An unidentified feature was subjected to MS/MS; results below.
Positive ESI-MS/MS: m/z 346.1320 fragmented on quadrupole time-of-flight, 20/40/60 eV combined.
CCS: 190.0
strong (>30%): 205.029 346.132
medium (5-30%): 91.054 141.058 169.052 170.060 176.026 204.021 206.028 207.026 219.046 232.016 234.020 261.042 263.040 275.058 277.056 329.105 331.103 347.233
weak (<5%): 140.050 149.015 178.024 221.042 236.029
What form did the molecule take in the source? [M+H]+
What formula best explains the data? C18H20ClN3O2
What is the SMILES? CC1(C)CN(C(=O)c2ccc(Oc3ccncc3)c(Cl)c2)CCN1
Title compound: 1-[3-chloro-4-(pyridin-4-yloxy)benzoyl]-3,3-dimethylpiperazine
